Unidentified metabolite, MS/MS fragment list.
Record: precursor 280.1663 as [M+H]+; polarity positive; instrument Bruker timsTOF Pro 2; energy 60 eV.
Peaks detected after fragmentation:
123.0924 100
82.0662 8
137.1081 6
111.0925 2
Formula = C14H21N3O3
Smiles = Cc1nn(C)c(C)c1CCC(=O)N(CC(=O)O)C1CC1
Name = 2-[N-cyclopropyl-3-(1,3,5-trimethyl-1H-pyrazol-4-yl)propanamido]acetic acid
